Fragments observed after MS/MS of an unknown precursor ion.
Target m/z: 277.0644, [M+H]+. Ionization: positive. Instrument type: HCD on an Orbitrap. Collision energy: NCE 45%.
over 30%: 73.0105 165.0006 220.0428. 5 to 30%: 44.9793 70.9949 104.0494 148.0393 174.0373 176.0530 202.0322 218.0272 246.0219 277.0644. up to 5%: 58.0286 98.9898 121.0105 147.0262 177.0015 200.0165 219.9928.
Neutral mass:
276.0569
Calculated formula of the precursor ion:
C13H13N2O3S+
What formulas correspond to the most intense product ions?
246.0219 C12H8NO3S+, 220.0428 C11H10NO2S+, 218.0272 C11H8NO2S+, 202.0322 C11H8NOS+, 176.0530 C10H10NS+, 174.0373 C10H8NS+
The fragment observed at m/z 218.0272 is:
C11H8NO2S+
Losses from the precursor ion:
CH5N (methylamine) to 246.0219
Formula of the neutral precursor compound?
C13H12N2O3S
Sum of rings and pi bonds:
9
Which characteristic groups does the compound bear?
carboxylic acid; amide; benzene ring; thiazole
Can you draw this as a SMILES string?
CNC(=O)c1sc(-c2cccc(C(=O)O)c2)nc1C
